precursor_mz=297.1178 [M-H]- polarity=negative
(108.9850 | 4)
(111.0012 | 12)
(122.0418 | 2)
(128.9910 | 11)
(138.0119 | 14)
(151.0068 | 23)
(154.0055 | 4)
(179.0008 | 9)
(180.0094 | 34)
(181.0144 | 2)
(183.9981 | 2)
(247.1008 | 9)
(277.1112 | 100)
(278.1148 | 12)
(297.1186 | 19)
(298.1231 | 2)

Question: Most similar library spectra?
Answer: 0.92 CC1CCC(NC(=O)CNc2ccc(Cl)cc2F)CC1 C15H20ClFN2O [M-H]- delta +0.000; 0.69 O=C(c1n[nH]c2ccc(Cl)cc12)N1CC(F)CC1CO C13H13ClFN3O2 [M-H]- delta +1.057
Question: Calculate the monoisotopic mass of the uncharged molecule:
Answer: 298.1248
Question: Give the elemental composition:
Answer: C15H20ClFN2O
Question: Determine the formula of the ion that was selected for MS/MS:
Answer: C15H19ClFN2O-
Question: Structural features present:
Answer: amide, aniline nitrogen, benzene ring, aryl fluoride, aryl chloride
Question: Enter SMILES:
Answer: c1cc(Cl)cc(F)c1NCC(=O)NC1CCCCC1C
Question: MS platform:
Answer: Bruker timsTOF Pro 2
Question: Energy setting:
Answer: 20/40/60 eV combined
Question: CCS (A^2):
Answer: 174.2
